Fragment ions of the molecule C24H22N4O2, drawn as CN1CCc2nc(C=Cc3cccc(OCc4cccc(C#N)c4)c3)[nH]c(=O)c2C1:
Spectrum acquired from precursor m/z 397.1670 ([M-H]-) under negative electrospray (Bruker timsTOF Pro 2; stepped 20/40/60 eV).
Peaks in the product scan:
# major
266.0948,281.1184,397.1686
# moderate
144.0457,239.0843,264.0778,280.1104
# minor
238.0754
Ion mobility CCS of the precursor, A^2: 216.8
